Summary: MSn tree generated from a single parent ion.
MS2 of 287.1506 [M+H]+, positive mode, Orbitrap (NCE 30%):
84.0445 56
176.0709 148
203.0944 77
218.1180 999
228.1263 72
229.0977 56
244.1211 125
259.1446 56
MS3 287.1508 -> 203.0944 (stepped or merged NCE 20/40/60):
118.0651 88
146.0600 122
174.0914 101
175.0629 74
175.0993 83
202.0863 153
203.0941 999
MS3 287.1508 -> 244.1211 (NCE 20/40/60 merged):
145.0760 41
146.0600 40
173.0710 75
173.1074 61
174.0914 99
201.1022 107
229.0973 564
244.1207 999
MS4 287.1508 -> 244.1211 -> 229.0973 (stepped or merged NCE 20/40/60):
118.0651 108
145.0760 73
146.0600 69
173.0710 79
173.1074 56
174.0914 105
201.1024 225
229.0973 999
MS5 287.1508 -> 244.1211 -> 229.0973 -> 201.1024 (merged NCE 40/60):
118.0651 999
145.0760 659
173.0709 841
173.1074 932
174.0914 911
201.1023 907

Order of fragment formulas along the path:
C15H19N4O2+ -(C3H6N3)-> C12H13NO2+
C15H19N4O2+ -(CH3N2)-> C14H16N2O2+ -(CH3)-> C13H13N2O2+ -(CO)-> C12H13N2O+
Which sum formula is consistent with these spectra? C15H18N4O2
SMILES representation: COc1ccc2c(c1)CCCCN2C(=O)c1cn(C)nn1
